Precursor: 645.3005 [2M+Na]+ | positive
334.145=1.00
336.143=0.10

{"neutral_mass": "311.1555", "formula": "C16H25NO3S", "instrument": "Bruker timsTOF Pro 2", "collision_energy": "40 eV", "ccs": "262.9"}
